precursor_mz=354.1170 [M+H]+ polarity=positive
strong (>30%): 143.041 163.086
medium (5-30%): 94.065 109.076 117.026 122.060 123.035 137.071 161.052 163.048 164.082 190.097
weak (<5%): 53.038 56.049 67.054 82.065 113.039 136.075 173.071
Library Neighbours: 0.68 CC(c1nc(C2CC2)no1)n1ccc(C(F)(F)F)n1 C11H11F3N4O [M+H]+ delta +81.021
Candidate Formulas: C15H14F3N5O2 (-0.7 ppm), C13H25ClN3O2PS (+1.0 ppm), C11H24N5O2PS2 (-3.3 ppm), C11H16N9O3P (-4.7 ppm); 41 CHNOPSFCl formulas within 5 ppm
Formula: C15H14F3N5O2
Precursor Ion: C15H15F3N5O2+
Rdbe: 10
Groups: pyridine, pyrazole, trifluoromethyl
Smiles: c1(=O)c(-c2noc(C(C)n3ccc(C(F)(F)F)n3)n2)ccc(C)n1C
Instrument: Orbitrap ID-X
Collision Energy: NCE 60%
